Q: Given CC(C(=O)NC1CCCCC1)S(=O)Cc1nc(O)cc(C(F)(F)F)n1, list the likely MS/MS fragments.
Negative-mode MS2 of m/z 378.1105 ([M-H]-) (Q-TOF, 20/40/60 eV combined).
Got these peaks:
(136.002,59)
(176.020,111)
(177.028,999)
(206.985,85)
(223.988,49)
(224.995,68)
